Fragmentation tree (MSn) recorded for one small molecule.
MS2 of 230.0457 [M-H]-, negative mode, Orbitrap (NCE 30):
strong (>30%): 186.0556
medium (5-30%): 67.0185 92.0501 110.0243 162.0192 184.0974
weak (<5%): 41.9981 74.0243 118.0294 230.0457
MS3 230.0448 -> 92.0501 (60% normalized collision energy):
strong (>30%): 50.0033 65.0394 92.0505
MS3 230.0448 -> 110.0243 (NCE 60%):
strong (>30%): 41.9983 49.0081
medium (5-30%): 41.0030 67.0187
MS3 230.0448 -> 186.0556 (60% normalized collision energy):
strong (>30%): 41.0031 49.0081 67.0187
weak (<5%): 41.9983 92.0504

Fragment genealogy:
C12H8NO4- -(C6H2O4)-> C6H6N-
C12H8NO4- -(C7H4O2)-> C5H4NO2-
C12H8NO4- -(CO2)-> C11H8NO2-
1. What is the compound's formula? C12H9NO4
2. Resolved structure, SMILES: O=C(O)c1cccc(NC(=O)c2ccco2)c1
3. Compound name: 3-(furan-2-amido)benzoic acid
